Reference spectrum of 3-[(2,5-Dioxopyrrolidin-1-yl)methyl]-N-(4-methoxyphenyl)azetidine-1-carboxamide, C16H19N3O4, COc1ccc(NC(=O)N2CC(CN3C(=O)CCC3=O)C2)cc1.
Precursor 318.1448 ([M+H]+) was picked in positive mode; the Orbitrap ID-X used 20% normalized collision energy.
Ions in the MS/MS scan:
strong (>30%): 169.0970 [C8H13N2O2+] 318.1448 [C16H20N3O4+]
medium (5-30%): 124.0755 [C7H10NO+] 152.0704 [C8H10NO2+] 195.0764 [C9H11N2O3+]
weak (<5%): 70.0649 [C4H8N+] 96.0442 [C5H6NO+]
